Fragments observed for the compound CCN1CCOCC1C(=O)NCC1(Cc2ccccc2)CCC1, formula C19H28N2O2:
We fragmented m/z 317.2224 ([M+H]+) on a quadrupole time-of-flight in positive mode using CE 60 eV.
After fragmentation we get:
dominant: 114.0920	84.0815
intermediate: 86.0972
minor: 91.0551	86.0605	85.0531
CCS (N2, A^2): 175.9
